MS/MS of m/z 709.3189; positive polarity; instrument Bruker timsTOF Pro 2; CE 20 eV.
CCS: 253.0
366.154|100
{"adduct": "[2M+Na]+", "formula": "C17H21N5O3", "fragments": "366.154 C17H21N5NaO3+"}
